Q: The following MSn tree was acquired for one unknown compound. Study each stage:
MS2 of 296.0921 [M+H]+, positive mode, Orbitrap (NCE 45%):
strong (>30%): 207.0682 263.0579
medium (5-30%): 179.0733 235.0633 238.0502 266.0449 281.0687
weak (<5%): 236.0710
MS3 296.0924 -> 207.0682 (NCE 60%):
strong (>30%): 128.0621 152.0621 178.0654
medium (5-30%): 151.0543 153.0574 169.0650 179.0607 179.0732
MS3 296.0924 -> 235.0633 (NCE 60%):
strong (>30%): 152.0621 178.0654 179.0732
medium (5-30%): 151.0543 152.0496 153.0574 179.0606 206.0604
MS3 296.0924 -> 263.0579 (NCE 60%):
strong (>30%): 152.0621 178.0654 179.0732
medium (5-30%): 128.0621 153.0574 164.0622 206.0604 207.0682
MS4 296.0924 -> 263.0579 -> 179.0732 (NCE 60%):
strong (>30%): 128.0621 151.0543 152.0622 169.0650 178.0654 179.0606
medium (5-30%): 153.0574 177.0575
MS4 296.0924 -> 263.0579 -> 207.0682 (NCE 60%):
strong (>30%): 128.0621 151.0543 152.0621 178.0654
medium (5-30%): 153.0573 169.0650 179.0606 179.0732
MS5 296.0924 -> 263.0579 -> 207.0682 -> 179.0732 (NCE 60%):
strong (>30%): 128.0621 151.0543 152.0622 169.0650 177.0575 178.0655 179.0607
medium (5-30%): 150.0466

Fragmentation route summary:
C17H14NO4+ -(C3H5O3)-> C14H9NO+
C17H14NO4+ -(C2H5O2)-> C15H9NO2+
C17H14NO4+ -(CH5O)-> C16H9NO3+ -(C2O2)-> C14H9NO+ -(CO)-> C13H9N+
Which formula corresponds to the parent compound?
C17H13NO4
Which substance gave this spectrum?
Piperolactam D
Top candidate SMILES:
COc1c(OC)c(O)c2c3c(cc4ccccc42)NC(=O)c13
